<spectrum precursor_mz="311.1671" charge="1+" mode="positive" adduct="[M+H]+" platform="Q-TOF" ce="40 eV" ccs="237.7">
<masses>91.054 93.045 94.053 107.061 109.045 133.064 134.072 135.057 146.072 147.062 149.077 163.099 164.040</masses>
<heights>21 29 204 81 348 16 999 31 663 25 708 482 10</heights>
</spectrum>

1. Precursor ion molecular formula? C18H20FN4+
2. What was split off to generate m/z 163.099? C10H9F
3. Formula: C18H19FN4
4. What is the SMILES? n12ccccc1nnc2CCNC1CCCc2ccc(F)cc21
5. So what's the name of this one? 7-fluoro-N-(2-{[1,2,4]triazolo[4,3-a]pyridin-3-yl}ethyl)-1,2,3,4-tetrahydronaphthalen-1-amine
